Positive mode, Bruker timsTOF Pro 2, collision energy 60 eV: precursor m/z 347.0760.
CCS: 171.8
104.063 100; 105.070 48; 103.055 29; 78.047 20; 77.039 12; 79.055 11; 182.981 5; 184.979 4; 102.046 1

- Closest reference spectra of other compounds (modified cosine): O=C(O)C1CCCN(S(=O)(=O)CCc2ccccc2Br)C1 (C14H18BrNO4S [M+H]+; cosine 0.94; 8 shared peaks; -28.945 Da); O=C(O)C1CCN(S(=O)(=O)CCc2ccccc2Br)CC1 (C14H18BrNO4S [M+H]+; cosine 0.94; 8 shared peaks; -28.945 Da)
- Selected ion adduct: [M+H]+
- What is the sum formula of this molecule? C17H19BrN2O
- Identify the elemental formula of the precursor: C17H20BrN2O+
- What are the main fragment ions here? 182.981 C8H8Br+; 105.070 C8H9+; 104.063 C8H8+; 103.055 C8H7+; 79.055 C6H7+; 78.047 C6H6+; 77.039 C6H5+
- Neutral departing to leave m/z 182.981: C9H12N2O
- Any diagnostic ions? 77.039 = phenyl
- What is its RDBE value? 9
- What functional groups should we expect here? urea; benzene ring; aryl bromide
- Structure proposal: CC(NC(=O)NCCc1ccccc1)c1ccc(Br)cc1
